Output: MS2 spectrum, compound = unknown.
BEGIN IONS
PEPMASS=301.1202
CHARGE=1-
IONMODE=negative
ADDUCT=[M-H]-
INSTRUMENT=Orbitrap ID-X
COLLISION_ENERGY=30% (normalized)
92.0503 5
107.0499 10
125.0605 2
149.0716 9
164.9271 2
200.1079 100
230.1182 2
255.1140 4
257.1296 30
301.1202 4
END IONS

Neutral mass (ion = [M-H]-): 301.1202 + 1.0073 = 302.1275 Da.
There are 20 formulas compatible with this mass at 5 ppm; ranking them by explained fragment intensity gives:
C16H18N2O4 +2.7 ppm, 99%
C9H24ClN4O3P +0.1 ppm, 83%
C8H20ClFN6O3 +1.8 ppm, 83%
C8H22N4O6S +4.9 ppm, 83%
In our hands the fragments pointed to C16H18N2O4: +2.7 ppm, RDBE 9.
Product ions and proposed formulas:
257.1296 C15H17N2O2-, loss of carbon dioxide (CO2)
200.1079 C13H14NO-, loss of C3H3NO3
149.0716 C8H9N2O-, loss of C8H8O3
107.0499 C7H7O-, loss of C9H10N2O3
92.0503 C6H6N-, loss of C10H11NO4
Fragment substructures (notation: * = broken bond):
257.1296 *CNC(=O)c1ccc(NC(=O)CC2C=CCC2)cc1
200.1079 *c1ccc(NC(=O)CC2C=CCC2)cc1
149.0716 *CNC(=O)c1ccc(N*)cc1
107.0499 *C(=O)CC1C=CCC1
Confirmed: O=C(O)CNC(=O)c1ccc(NC(=O)CC2C=CCC2)cc1 (C16H18N2O4).
